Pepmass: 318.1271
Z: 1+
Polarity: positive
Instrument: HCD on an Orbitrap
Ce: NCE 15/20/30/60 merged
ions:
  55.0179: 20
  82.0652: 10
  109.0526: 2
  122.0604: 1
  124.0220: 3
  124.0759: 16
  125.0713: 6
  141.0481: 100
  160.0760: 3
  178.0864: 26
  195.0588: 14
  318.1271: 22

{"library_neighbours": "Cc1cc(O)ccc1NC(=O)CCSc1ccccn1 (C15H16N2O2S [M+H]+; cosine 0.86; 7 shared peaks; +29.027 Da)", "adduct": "[M+H]+", "neutral_mass": "317.1198", "candidate_formulas": "C16H19N3O2S (+0.1 ppm), C24H15N (-2.0 ppm), C13H20FN3O3S (-3.5 ppm); 24 CHNOPSFCl formulas within 5 ppm", "formula": "C16H19N3O2S", "groups": "amide; methoxy; thioether; benzene ring; pyrimidine", "smiles": "COc1ccccc1NC(=O)CCSc1nc(C)cc(C)n1"}
